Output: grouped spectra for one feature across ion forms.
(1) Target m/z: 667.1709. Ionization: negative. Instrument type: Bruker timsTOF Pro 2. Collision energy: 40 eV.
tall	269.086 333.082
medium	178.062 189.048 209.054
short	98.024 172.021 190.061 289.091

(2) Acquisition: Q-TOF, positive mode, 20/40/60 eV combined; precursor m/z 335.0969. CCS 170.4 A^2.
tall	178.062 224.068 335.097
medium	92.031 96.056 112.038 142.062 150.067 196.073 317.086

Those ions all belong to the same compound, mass 334.0891 from 667.1709 as [2M-H]-; 334.0896 from 335.0969 as [M+H]+.
So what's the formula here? C12H13F3N4O4
What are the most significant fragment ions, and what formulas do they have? from the [2M-H]- precursor, 333.082 C12H12F3N4O4-, 269.086 C11H11F2N4O2-, 209.054 C7H8F3N2O2-, 189.048 C7H7F2N2O2-, 178.062 C8H8N3O2-
Common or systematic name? 2-{3-[5-oxo-1-(2,2,2-trifluoroethyl)pyrrolidine-3-amido]-1H-pyrazol-1-yl}acetic acid
Structural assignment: O=C(O)Cn1ccc(NC(=O)C2CC(=O)N(CC(F)(F)F)C2)n1
